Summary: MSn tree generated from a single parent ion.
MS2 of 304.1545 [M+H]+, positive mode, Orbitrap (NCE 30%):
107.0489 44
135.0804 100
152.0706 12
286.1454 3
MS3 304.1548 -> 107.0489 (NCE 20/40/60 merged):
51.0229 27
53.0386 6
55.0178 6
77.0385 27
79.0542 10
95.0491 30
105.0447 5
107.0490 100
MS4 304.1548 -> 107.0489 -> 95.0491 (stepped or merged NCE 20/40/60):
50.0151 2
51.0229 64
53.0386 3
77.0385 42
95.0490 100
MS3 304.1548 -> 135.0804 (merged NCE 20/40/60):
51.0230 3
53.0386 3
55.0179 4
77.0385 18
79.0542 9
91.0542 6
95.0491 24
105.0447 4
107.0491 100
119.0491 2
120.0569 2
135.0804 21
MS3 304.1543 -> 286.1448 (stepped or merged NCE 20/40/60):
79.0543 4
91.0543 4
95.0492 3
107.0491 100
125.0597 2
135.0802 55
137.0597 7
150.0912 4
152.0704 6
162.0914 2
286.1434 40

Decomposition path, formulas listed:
C17H22NO4+ -(C10H15NO3)-> C7H7O+ -(C)-> C6H7O+
C17H22NO4+ -(C8H11NO3)-> C9H11O+
C17H22NO4+ -(H2O)-> C17H20NO3+
{"formula": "C17H21NO4", "class": "Benzenoids > Benzene and substituted derivatives > Phenethylamines", "name": "fenoterol", "smiles": "CC(Cc1ccc(O)cc1)NCC(O)c1cc(O)cc(O)c1"}
